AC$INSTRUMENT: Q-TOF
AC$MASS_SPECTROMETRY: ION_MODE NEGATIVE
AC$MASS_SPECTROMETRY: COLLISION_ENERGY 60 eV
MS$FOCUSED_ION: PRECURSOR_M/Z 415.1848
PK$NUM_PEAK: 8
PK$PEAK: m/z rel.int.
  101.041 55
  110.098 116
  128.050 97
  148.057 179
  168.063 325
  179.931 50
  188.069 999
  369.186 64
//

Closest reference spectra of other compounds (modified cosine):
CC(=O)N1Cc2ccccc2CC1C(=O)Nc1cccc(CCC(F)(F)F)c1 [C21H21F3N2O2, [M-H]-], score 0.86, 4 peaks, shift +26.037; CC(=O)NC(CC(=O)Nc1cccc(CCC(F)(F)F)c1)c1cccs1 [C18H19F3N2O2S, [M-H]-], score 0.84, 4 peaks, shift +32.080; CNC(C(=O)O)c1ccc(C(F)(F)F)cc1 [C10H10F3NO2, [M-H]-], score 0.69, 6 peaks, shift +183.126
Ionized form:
[M+HCOO]-
Possible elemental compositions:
C19H25F3N2O2 (-0.6 ppm), C19H28F2N2OS (-6.6 ppm), C15H30O10 (+7.3 ppm); 59 CHNOPSFCl formulas within 10 ppm
Identify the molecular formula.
C19H25F3N2O2
Compound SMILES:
O=C(Nc1cccc(CCC(F)(F)F)c1)C1COCCN1C1CCCC1
